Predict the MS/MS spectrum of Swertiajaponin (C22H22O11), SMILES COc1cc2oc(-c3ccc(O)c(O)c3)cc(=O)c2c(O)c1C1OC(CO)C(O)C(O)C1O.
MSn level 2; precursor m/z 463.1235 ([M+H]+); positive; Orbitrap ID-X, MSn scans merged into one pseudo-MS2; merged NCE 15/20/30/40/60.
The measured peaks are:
#MZ	Height	label
283.0602	474	C16H11O5+
313.0706	999	C17H13O6+
339.0860	631	C19H15O6+
343.0808	636	C18H15O7+
367.0806	723	C20H15O7+
397.0914	514	C21H17O8+
427.1017	480	C22H19O9+
445.1124	503	C22H21O10+
